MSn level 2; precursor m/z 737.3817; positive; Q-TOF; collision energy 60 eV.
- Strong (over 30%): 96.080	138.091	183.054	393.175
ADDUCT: [2M+H]+
NEUTRAL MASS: 368.1867
FORMULA: C19H29ClN2O3
NAME: N-[2-(5-chloro-2-ethoxyphenyl)ethyl]-4-methoxy-4-methylazepane-1-carboxamide
SMILES: C1CC(C)(OC)CCCN1C(=O)NCCc1cc(Cl)ccc1OCC
